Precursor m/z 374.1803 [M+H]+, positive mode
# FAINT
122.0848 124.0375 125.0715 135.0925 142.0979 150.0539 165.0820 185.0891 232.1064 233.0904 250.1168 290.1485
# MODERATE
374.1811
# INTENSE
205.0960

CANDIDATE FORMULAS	C16H22F3N5O2 (+1.2 ppm), C12H24N9O3P (-2.5 ppm), C15H26F3NO6 (+4.8 ppm), C19H29F2NS2 (+5.6 ppm), C22H20FN5 (+7.4 ppm); 65 CHNOPSFCl formulas within 10 ppm
FORMULA	C16H22F3N5O2
FRAGMENTS	250.1168 C10H15F3N3O+
RDBE	7
SMILES	Cc1nc(C(C)(C)NC(=O)C(C)c2c(C)nn(CC(F)(F)F)c2C)no1
INSTRUMENT	Bruker timsTOF Pro 2
COLLISION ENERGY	20/40/60 eV combined
CCS	187.1
